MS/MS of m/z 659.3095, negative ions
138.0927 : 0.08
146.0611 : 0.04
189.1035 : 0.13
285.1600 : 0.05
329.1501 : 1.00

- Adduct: [2M-H]-
- Neutral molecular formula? C18H22N2O4
- Peak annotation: 329.1501 C18H21N2O4-; 285.1600 C17H21N2O2-; 189.1035 C11H13N2O-; 146.0611 C9H8NO-; 138.0927 C8H12NO-
- RDB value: 9
- What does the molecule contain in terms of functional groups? carboxylic acid, amide, benzene ring, piperazine
- Structure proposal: O=C(O)c1cccc(C(=O)N2CCN(C(=O)C3CCCC3)CC2)c1
- Instrument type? Bruker timsTOF Pro 2
- Which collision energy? 20/40/60 eV combined
- Collision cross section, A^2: 266.0
